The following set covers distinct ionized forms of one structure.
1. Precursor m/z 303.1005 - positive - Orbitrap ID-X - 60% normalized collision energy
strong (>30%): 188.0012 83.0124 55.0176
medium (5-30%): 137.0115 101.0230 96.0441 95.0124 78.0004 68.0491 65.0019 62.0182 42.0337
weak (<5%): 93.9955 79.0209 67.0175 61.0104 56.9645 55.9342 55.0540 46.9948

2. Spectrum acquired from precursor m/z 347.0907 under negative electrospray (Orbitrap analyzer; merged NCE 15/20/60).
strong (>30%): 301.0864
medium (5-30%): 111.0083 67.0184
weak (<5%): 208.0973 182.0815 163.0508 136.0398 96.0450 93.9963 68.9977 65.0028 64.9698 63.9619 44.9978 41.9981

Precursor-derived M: 302.0932 from 303.1005 as [M+H]+; 302.0925 from 347.0907 as [M+HCOO]-.
Q: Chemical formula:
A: C12H18N2O5S
Q: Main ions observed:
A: from the [M+H]+ precursor, 188.0012 C6H6NO4S+; 96.0441 C5H6NO+; 83.0124 C4H3O2+; 68.0491 C4H6N+; 55.0176 C3H3O+
Q: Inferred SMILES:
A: CCC1COCCN1C(=O)c1coc(S(=O)(=O)NC)c1
